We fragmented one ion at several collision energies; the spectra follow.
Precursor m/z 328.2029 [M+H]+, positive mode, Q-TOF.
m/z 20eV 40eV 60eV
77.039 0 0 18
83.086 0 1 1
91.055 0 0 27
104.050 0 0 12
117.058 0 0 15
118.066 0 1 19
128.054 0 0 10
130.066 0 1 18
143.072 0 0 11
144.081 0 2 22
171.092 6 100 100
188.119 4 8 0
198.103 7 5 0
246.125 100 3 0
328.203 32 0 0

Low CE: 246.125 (C13H16N3O2+) most intense. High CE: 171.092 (C11H11N2+) most intense.
FRAGMENTS	246.125 C13H16N3O2+; 171.092 C11H11N2+; 77.039 C6H5+
FORMULA	C19H25N3O2
SMILES	O=C(COC1CCCCC1)NCCc1ccn(-c2ccccc2)n1
